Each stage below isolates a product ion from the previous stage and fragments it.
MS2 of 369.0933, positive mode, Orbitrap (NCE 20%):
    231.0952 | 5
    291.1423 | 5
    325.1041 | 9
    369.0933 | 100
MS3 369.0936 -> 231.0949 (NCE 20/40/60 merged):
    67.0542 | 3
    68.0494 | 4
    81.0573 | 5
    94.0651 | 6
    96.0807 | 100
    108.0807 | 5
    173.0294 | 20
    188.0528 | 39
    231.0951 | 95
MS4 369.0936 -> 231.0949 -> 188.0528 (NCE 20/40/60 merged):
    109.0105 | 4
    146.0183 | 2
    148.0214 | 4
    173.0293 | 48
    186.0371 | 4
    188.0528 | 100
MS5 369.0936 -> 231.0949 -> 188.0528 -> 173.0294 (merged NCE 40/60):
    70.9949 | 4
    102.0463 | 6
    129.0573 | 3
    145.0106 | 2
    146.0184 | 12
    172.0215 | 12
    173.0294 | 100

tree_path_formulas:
C16H21N2O4S2+ -(C3H6O4S)-> C13H15N2S+ -(C2H5N)-> C11H10NS+ -(CH3)-> C10H7NS+
What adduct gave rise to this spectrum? [M+H]+
Formula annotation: C16H20N2O4S2
In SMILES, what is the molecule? O=C(O)CS(=O)(=O)CCN1CCC(c2nc3ccccc3s2)CC1
